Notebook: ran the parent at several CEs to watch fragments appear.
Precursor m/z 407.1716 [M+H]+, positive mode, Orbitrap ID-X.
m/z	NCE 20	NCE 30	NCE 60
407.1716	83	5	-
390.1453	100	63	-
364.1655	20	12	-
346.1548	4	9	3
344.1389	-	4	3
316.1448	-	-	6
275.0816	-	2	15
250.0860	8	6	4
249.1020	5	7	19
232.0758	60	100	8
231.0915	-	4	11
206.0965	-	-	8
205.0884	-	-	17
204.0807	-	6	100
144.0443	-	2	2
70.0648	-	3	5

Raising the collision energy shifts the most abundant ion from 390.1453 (C22H20N3O4+) to 204.0807 (C15H10N+).
{"fragments": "390.1453 C22H20N3O4+; 364.1655 C21H22N3O3+; 275.0816 C17H11N2O2+; 249.1020 C16H13N2O+; 232.0758 C16H10NO+; 231.0915 C16H11N2+; 205.0884 C15H11N+; 204.0807 C15H10N+", "formula": "C22H22N4O4", "name": "EiM08-12208", "smiles": "NC(=O)NCCCC(NC(=O)c1cc(-c2ccccc2)nc2ccccc12)C(=O)O"}
